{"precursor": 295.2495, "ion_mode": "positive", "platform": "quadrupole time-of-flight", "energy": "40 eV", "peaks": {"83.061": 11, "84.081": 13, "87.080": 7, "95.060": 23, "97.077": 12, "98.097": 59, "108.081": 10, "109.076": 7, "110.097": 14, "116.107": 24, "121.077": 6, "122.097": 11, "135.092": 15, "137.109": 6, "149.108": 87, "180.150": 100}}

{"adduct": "[M+H]+", "precursor_ion": "C16H31N4O+", "fragments": "180.150 C10H18N3+; 149.108 C9H13N2+; 98.097 C6H12N+", "diagnostic_ions": "84.081 = tetrahydropyridinium (piperidine type)", "formula": "C16H30N4O", "rdbe": "4", "smiles": "CCC(COC)NCC1CCCN(C)C1c1cncn1C"}
